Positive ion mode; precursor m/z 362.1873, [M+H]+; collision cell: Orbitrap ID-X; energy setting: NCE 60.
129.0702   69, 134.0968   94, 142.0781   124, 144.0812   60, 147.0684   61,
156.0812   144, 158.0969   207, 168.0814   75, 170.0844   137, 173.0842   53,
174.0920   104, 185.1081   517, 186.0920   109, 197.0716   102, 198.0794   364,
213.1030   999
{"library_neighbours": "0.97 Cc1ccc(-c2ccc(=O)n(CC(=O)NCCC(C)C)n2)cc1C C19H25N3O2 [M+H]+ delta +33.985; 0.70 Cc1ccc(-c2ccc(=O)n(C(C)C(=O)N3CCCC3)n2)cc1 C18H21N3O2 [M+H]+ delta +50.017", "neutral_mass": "361.1790", "candidate_formulas": "C15H28F4NO2P (+1.8 ppm), C22H23N3O2 (+2.8 ppm), C14H24F5N3O2 (+3.2 ppm), C17H29FNO4P (-5.0 ppm); 28 CHNOPSFCl formulas within 5 ppm", "formula": "C22H23N3O2", "smiles": "CCN(C(=O)Cn1nc(-c2ccc(C)c(C)c2)ccc1=O)c1ccccc1"}
